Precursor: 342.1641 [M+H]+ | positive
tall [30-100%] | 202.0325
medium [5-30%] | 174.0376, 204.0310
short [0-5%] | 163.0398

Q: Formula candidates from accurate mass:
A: C19H23N3OS (+1.9 ppm), C9H21F2N9OS (+3.0 ppm), C18H28ClNOS (-3.5 ppm); 43 CHNOPSFCl formulas within 10 ppm
Q: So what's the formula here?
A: C19H23N3OS
Q: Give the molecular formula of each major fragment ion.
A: 202.0325 C11H8NOS+, 174.0376 C10H8NS+
Q: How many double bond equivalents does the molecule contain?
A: 10
Q: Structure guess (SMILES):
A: C12CN(C)CCC1CN(C(=O)c1ccc(-c3csc(C)n3)cc1)C2
Q: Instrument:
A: Bruker timsTOF Pro 2
Q: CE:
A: 40 eV
Q: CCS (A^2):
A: 187.4
